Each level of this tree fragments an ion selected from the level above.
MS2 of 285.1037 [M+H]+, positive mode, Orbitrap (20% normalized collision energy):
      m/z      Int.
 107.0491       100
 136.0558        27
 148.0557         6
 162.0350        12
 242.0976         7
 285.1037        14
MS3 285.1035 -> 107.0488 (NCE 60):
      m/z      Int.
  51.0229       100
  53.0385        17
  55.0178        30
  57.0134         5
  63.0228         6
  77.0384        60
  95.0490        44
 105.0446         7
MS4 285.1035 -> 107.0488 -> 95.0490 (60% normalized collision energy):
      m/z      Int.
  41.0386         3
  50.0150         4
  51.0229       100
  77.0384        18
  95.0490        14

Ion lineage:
C16H14FN2O2+ -(C9H7FN2O)-> C7H7O+ -(C)-> C6H7O+
What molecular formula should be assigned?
C16H13FN2O2
Please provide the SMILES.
O=C(NCc1cccc(O)c1)c1cc2cc(F)ccc2[nH]1
